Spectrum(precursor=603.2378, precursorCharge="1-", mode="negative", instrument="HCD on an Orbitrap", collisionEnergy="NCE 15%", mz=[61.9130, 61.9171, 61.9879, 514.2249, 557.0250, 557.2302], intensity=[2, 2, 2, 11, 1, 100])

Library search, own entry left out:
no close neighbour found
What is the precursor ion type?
[M+HCOO]-
MolecularFormula:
C30H31FN6O4
Major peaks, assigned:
557.2302 C30H30FN6O4-, 514.2249 C29H29FN5O3-
Canonical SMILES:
COc1c(C)cc(NC(=O)c2nn(Cc3ccc(F)cc3)c3c2CN(C(=O)c2ccc[nH]2)CC3(C)C(N)=O)cc1C
